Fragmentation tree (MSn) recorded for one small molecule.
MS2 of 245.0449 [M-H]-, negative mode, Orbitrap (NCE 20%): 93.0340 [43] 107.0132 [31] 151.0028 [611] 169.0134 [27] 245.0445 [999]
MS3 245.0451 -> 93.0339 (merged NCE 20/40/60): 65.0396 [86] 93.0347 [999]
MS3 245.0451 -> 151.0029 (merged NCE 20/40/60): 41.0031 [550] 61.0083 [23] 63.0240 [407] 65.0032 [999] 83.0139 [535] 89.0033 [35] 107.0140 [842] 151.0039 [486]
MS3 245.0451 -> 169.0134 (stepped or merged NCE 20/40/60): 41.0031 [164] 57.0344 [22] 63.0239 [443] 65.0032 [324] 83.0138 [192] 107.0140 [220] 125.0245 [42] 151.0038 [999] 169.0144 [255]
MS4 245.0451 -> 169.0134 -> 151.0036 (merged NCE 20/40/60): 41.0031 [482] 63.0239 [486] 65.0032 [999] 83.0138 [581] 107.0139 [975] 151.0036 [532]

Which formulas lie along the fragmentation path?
C13H9O5- -(C7H4O4)-> C6H5O-
C13H9O5- -(C6H6O)-> C7H3O4-
FORMULA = C13H10O5
CLASS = Benzenoids > Benzene and substituted derivatives
SMILES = O=C(c1ccc(O)cc1)c1c(O)cc(O)cc1O
NAME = iriflophenone
MAIN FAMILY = Iridaceae
